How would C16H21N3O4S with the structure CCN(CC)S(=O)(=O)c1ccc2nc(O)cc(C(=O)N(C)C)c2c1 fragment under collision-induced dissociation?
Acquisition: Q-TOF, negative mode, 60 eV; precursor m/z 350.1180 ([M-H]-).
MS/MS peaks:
214.075 [100] [C12H10N2O2-] 213.067 [21] [C12H9N2O2-] 142.029 [13] 143.037 [9] 171.056 [5] [C10H7N2O-] 198.042 [3] 199.053 [3] [C11H7N2O2-] 144.047 [2] [C9H6NO-] 114.033 [2] 230.070 [2].
